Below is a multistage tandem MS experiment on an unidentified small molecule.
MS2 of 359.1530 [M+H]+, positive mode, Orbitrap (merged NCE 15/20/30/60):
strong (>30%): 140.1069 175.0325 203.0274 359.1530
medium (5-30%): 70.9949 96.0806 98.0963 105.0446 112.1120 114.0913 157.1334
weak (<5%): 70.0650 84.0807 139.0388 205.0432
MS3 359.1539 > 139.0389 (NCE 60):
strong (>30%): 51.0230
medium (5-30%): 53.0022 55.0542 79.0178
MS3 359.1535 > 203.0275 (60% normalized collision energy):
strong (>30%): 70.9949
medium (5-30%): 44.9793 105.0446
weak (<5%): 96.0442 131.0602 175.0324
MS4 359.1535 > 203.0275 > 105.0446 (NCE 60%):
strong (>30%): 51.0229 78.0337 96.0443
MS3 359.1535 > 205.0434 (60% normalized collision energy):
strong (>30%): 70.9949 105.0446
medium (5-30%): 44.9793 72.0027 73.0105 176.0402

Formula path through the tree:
C18H23N4O2S+ -(C8H16N2O)-> C10H7N2OS+ -(C4H2OS)-> C6H5N2+
C18H23N4O2S+ -(C8H14N2O)-> C10H9N2OS+
FORMULA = C18H22N4O2S
SMILES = O=C(Cc1csc(-c2ccccn2)n1)NCC1CN2CCCC2CO1
